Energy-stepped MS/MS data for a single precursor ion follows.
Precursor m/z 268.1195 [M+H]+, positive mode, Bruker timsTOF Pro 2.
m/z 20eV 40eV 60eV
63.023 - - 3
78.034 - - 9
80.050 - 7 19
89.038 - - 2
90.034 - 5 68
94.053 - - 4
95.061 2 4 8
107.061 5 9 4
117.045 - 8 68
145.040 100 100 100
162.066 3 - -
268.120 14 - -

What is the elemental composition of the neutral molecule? C14H13N5O
Annotated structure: O=C(c1cnn2ccccc12)N1CCc2nc[nH]c2C1
